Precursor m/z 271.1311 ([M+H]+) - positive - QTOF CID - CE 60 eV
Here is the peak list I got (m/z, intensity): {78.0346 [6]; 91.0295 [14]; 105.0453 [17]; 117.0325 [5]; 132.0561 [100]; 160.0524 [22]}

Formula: C13H14N6O
Smiles: Cn1cnc2cc(C(=O)NCCn3ccnc3)cnc21
